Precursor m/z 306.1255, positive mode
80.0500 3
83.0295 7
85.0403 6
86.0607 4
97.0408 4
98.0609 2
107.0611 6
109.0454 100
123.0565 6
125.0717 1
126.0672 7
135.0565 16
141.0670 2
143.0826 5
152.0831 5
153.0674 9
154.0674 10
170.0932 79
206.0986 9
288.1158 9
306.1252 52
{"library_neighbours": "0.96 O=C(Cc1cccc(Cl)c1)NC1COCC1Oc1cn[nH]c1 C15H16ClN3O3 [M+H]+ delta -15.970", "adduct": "[M+H]+", "candidate_formulas": "C15H16FN3O3 (+2.1 ppm), C14H21ClFNO3 (-3.9 ppm), C12H20ClF4NO (+4.2 ppm), C18H15N3O2 (+5.9 ppm), C13H16ClN7 (+8.7 ppm); 41 CHNOPSFCl formulas within 10 ppm", "formula": "C15H16FN3O3", "precursor_ion": "C15H17FN3O3+", "fragments": "288.1158 C15H15FN3O2+; 206.0986 C12H13FNO+; 154.0674 C8H9FNO+; 109.0454 C7H6F+; 85.0403 C3H5N2O+", "smiles": "N(C(=O)Cc1ccccc1F)C1COCC1Oc1cn[nH]c1", "instrument": "Bruker timsTOF Pro 2", "collision_energy": "stepped 20/40/60 eV", "ccs": "164.6"}
